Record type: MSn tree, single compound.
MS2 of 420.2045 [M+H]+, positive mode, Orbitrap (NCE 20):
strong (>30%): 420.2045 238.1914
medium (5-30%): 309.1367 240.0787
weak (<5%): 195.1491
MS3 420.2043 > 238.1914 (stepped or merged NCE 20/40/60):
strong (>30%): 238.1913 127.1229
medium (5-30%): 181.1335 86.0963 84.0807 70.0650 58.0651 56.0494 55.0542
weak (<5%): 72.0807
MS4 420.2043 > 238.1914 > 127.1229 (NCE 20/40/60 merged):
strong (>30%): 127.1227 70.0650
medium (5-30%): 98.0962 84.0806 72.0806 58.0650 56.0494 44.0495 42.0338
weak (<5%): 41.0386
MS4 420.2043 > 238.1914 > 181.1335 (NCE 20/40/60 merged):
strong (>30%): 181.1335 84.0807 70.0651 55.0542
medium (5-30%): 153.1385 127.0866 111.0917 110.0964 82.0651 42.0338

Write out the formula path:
C22H31ClN3O3+ -(C9H7ClO2)-> C13H24N3O+ -(C6H9NO)-> C7H15N2+
C22H31ClN3O3+ -(C9H7ClO2)-> C13H24N3O+ -(C3H7N)-> C10H17N2O+
{"formula": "C22H30ClN3O3", "smiles": "COc1ccc(CC(=O)N2CCCN(C3CCN(CC4CC4)C3=O)CC2)cc1Cl", "name": "3-{4-[2-(3-CHLORO-4-METHOXYPHENYL)ACETYL]-1,4-DIAZEPAN-1-YL}-1-(CYCLOPROPYLMETHYL)PYRROLIDIN-2-ONE"}
